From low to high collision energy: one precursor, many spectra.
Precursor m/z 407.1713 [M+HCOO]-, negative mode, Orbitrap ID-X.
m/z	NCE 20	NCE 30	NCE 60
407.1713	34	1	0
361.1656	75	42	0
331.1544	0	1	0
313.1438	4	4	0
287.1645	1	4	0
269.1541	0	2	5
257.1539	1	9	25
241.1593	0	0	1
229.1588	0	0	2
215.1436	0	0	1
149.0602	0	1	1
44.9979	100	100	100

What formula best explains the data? C20H26O6. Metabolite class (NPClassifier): Terpenoids; Diterpenoids; Secokaurane diterpenoids. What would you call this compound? Nodosin. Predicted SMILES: C=C1C(=O)C23CC1CC(O)C2C12COC(O)C1C(C)(C)CCC2OC3=O. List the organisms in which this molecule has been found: Isodon sculponeatus, Isodon japonicus, Isodon nervosus and 9 more.
